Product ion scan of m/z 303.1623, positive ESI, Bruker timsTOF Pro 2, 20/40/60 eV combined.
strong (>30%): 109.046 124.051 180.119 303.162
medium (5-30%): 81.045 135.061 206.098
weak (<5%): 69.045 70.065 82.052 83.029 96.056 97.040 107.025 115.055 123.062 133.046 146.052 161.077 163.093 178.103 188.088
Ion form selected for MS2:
[M+H]+
Neutral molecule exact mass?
302.1543
Ion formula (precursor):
C16H20FN4O+
Key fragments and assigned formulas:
180.119 C11H15FN+, 124.051 C5H6N3O+, 109.046 C7H6F+
Deduce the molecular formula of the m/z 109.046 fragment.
C7H6F+
Determine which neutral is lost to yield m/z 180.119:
C5H5N3O
Do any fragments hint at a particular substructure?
109.046 = fluorobenzyl
Molecular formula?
C16H19FN4O
Degrees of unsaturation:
9
Detected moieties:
urea; benzene ring; pyrrolidine; pyrazole; aryl fluoride
Structure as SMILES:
Cn1cc(NC(=O)N2CCCC2Cc2ccc(F)cc2)cn1
